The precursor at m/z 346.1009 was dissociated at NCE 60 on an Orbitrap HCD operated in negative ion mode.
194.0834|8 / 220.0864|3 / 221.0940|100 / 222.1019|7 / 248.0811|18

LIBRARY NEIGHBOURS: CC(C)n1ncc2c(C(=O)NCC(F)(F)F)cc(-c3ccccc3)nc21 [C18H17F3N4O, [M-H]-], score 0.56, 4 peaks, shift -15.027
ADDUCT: [M-H]-
FORMULA: C20H17N3OS
SMILES: Cc1ccc2nc(-c3ccc(NC(=O)Cc4cccs4)cc3)[nH]c2c1
NAME: N-[4-(5-methyl-1H-benzimidazol-2-yl)phenyl]-2-(2-thienyl)acetamide
